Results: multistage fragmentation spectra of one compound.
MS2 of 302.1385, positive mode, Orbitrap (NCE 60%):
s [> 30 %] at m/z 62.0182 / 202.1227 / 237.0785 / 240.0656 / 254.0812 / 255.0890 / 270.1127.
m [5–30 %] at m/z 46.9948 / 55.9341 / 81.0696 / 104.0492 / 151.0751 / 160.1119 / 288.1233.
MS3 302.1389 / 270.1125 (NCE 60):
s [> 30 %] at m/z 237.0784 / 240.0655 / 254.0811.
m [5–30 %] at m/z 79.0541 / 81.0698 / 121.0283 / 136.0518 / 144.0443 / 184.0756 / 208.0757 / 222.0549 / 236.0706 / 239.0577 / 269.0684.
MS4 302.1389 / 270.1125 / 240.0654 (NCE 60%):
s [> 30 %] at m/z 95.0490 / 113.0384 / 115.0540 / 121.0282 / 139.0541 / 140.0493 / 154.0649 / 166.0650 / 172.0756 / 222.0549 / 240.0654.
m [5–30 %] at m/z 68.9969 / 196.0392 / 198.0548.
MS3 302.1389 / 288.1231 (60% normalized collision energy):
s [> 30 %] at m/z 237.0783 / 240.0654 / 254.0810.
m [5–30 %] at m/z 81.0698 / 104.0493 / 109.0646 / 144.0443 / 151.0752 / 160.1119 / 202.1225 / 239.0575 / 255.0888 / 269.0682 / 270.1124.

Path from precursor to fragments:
C17H20NO4+, minus CH4O gives C16H16NO3+, minus C2H6 gives C14H10NO3+
C17H20NO4+, minus CH2 gives C16H18NO4+
- In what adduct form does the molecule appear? [M+H]+
- Write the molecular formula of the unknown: C17H19NO4
- Which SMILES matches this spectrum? COC(=O)c1c(O)cc(C(C)(C)C)n(-c2ccccc2)c1=O
- Which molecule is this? methyl 6-tert-butyl-4-hydroxy-2-oxo-1-phenyl-1,2-dihydro-3-pyridinecarboxylate
